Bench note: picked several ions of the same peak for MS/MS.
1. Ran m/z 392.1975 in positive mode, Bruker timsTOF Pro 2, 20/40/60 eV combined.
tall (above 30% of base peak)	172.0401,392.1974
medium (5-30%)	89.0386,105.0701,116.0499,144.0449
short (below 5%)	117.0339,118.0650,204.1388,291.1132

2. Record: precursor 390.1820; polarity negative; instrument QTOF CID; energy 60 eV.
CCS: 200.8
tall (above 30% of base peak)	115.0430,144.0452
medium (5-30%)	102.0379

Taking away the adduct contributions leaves 391.1902 from 392.1975 as [M+H]+, 391.1893 from 390.1820 as [M-H]-.
Assigned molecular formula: C23H25N3O3
Assigned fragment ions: from the [M-H]- precursor, 144.0452 C9H6NO-, 115.0430 C8H5N-
Give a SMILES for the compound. O=C(NCc1ccccc1CN1CCC(O)CC1)c1ccc(-c2cnco2)cc1
Compound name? N-({2-[(4-hydroxypiperidin-1-yl)methyl]phenyl}methyl)-4-(1,3-oxazol-5-yl)benzamide
